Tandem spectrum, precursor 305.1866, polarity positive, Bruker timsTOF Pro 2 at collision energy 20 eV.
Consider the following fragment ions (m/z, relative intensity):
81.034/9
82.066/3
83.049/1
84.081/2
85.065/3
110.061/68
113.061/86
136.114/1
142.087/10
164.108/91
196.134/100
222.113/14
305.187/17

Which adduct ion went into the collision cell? [M+H]+. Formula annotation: C17H24N2O3. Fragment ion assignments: 196.134 C11H18NO2+; 164.108 C10H14NO+; 142.087 C7H12NO2+; 113.061 C6H9O2+; 110.061 C6H8NO+. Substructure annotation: amide; methoxy; pyridine; piperidine. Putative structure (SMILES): COCC1(C(=O)N2CCC(Oc3ccncc3C)CC2)CC1.
